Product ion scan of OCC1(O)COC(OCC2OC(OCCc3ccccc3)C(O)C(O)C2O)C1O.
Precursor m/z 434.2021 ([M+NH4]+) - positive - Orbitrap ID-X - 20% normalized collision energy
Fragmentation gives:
mz,intensity
69.033,5
85.028,17
87.044,11
97.028,19
115.039,81
127.039,10
133.049,100
145.049,40
150.076,18
163.060,15
201.091,3
241.071,4
259.082,7
277.093,4
285.134,8
295.103,7
